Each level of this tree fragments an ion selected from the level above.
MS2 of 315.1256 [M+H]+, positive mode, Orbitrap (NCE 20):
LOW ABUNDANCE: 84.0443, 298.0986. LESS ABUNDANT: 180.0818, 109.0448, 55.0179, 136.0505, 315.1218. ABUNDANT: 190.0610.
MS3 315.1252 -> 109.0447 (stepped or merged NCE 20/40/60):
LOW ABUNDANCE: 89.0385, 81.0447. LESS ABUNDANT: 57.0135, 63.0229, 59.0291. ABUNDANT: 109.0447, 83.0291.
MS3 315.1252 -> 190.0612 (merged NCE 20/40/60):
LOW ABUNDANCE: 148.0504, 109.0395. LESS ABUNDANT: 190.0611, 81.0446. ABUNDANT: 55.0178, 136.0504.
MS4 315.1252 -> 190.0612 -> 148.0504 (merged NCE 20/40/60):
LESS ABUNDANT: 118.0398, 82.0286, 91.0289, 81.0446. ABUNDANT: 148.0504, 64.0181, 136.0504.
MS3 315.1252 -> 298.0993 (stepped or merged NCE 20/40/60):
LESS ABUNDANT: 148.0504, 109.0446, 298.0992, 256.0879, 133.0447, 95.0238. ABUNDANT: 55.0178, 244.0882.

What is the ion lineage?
C16H16FN4O2+ -(C9H10N4O2)-> C7H6F+
C16H16FN4O2+ -(C7H8FN)-> C9H8N3O2+ -(C2H2O)-> C7H6N3O+
C16H16FN4O2+ -(H3N)-> C16H13FN3O2+
{"formula": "C16H15FN4O2", "smiles": "O=C(CCn1ccn2nccc2c1=O)NCc1ccc(F)cc1"}
